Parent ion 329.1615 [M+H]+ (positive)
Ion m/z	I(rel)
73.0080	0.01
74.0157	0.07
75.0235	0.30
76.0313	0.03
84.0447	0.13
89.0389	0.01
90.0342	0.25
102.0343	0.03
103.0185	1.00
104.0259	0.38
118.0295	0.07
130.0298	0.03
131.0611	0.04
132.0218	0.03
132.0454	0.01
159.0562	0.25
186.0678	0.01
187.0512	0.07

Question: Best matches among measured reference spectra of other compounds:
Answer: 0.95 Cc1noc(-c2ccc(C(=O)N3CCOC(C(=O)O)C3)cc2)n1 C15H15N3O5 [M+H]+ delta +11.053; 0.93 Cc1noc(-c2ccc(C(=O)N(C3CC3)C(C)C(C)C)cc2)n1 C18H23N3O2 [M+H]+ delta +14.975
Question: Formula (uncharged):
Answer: C17H20N4O3
Question: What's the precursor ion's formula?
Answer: C17H21N4O3+
Question: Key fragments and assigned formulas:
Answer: 187.0512 C10H7N2O2+; 159.0562 C9H7N2O+; 118.0295 C7H4NO+; 103.0185 C7H3O+; 90.0342 C6H4N+; 84.0447 C4H6NO+; 75.0235 C6H3+; 74.0157 C6H2+
Question: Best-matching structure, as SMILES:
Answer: Cc1noc(-c2ccc(C(=O)NC3CCN(C(C)C)C3=O)cc2)n1
Question: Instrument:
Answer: Bruker timsTOF Pro 2
Question: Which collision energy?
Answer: 60 eV
Question: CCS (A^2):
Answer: 185.6
